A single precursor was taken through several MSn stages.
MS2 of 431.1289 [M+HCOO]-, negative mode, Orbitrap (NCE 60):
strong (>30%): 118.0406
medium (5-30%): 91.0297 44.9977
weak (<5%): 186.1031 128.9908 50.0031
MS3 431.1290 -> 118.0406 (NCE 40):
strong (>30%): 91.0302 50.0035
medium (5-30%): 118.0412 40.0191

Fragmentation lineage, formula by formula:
C21H21ClFN4O3- -(C15H17ClFNO3)-> C6H4N3-
formula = C20H20ClFN4O
smiles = C1CN(c2ccc(C#N)cn2)CCC1C(=O)NC(C)c1ccc(Cl)c(F)c1
